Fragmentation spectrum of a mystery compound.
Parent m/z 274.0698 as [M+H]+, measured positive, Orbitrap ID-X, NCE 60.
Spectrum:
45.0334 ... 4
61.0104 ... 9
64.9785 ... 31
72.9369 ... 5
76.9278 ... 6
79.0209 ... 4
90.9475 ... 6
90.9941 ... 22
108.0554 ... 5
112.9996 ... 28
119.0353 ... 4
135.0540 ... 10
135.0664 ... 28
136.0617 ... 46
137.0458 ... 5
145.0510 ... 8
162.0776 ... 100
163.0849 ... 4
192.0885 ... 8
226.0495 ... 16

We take [M+H]+, so the intact neutral weighs 274.0698 - 1.0073 = 273.0625 Da.
Note: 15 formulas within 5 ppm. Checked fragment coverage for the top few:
C9H20ClNO2S2 +0.5 ppm, 28%
C8H12N5O4P -0.6 ppm, 91%
C9H12ClN5O3 -1.3 ppm, 89%
C8H16ClNO7 +3.6 ppm, 24%
C10H7F4N5 -4.5 ppm, 58%
No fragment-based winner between C8H12N5O4P and C9H12ClN5O3; C8H12N5O4P is assigned (-0.6 ppm, RDBE 6).
Peak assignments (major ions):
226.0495 C7H9N5O2P+, loss of CH4O2
162.0776 C7H8N5+, loss of CH5O4P
136.0617 C5H6N5+, loss of C3H7O4P; protonated adenine
135.0664 C6H7N4+, loss of C2H6NO4P
112.9996 CH6O4P+, loss of C7H7N5
90.9941 C2H4O2P+, loss of C6H9N5O2
64.9785 H2O2P+, loss of C8H11N5O2
Structural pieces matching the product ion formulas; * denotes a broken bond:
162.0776 *CCn1cnc2c(N)ncnc21
136.0617 *n1cnc2c(N)ncnc21
135.0664 *Cn1cnc2c(*)ncnc21
112.9996 *OCP(=O)(O)O
Assigned: Adefovir / C8H12N5O4P / Nc1ncnc2c1ncn2CCOCP(=O)(O)O
